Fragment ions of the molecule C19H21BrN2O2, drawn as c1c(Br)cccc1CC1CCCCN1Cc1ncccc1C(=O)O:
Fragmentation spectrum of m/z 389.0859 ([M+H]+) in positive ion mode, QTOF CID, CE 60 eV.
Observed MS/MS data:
**Tall [above 30% of base peak]** 168.9654 [C7H6Br+]
**Medium [5-30%]** 266.0542 [C13H17BrN+] / 136.0400 [C7H6NO2+] / 124.0400 [C6H6NO2+] / 116.0627 [C9H8+] / 108.0452 [C6H6NO+] / 92.0508 [C6H6N+] / 84.0812 [C5H10N+]
